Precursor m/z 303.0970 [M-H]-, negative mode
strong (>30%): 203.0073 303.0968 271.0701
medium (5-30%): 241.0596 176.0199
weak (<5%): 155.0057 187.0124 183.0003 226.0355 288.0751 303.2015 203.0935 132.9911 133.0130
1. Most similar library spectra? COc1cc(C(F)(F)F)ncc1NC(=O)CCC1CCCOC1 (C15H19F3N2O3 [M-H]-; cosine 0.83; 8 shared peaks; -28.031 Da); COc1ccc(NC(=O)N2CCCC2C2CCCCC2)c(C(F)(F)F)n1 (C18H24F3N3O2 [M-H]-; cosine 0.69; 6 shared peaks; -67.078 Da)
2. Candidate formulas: C13H15F3N2O3 (+2.6 ppm), C8H16ClF3N6O (+5.4 ppm), C7H18ClFN6O4 (-6.4 ppm); 46 CHNOPSFCl formulas within 10 ppm
3. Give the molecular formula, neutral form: C13H15F3N2O3
4. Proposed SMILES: FC(F)(F)c1cc(OC)c(NC(=O)C2CCCOC2)cn1
5. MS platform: Bruker timsTOF Pro 2
6. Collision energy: stepped 20/40/60 eV
7. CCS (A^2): 165.1
